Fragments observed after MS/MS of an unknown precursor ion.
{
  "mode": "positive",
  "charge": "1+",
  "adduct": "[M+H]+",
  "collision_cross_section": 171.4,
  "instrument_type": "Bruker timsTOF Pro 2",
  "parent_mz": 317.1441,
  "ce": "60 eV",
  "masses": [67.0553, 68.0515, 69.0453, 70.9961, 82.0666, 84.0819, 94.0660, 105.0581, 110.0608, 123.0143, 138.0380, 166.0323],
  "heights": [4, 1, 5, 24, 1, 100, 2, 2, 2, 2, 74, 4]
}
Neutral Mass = 316.1358
Precursor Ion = C16H21N4OS+
Fragments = 166.0323 C8H8NOS+, 138.0380 C7H8NS+, 84.0819 C5H10N+, 69.0453 C3H5N2+, 67.0553 C5H7+
Formula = C16H20N4OS
Rdbe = 9
Groups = amide; imidazole; thiazole
Name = rac-2-(2-cyclopropyl-1,3-thiazol-4-yl)-N-[(1R,2S)-2-(1H-imidazol-1-yl)cyclopentyl]acetamide
Smiles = C1CC1c1nc(CC(=O)NC2CCCC2n2ccnc2)cs1
